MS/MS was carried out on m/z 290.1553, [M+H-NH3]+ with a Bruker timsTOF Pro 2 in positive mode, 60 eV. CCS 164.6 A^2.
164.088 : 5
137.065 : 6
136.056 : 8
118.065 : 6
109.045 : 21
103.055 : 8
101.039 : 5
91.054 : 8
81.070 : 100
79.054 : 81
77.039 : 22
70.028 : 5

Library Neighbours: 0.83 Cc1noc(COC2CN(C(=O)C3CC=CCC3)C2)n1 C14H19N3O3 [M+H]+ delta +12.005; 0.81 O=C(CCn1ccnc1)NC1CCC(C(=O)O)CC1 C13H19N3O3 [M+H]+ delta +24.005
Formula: C17H23FN2O2
Fragments: 81.070 C6H9+; 79.054 C6H7+; 77.039 C6H5+
Diagnostic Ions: 109.045 = fluorobenzyl; 91.054 = benzyl/tropylium; 77.039 = phenyl
Name: 3-[2-(2-fluorophenyl)morpholine-4-carbonyl]cyclohexan-1-amine
Smiles: NC1CCCC(C(=O)N2CCOC(c3ccccc3F)C2)C1
